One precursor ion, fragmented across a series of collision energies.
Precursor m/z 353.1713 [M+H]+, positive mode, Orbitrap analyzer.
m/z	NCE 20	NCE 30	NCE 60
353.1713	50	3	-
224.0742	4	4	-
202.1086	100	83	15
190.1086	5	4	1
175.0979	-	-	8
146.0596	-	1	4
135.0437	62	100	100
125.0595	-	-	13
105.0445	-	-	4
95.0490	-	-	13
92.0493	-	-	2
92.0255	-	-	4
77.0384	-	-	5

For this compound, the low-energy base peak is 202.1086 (C10H12N5+) and the high-energy base peak is 135.0437 (C8H7O2+).
fragments	202.1086 C10H12N5+, 135.0437 C8H7O2+, 95.0490 C6H7O+
formula	C18H20N6O2
smiles	CCc1nc(C2CN(C(=O)c3ccc(OC)cc3)Cc3cn[nH]c32)n[nH]1
